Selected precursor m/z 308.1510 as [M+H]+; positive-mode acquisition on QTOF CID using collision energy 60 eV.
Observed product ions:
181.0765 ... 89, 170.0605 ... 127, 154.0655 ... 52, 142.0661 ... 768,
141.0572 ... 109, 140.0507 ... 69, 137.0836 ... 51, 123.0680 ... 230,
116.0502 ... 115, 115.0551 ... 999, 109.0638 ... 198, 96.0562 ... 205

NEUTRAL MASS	307.1433
PRECURSOR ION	C17H18N5O+
FRAGMENTS	142.0661 C10H8N+; 123.0680 C5H7N4+; 96.0562 C4H6N3+
FORMULA	C17H17N5O
RDBE	12
GROUPS	amide; aniline nitrogen; benzene ring; pyridine; pyrimidine
SMILES	Cc1ccnc2ccc(C(=O)Nc3cncnc3N(C)C)cc12
NAME	N-[4-(dimethylamino)pyrimidin-5-yl]-4-methylquinoline-6-carboxamide
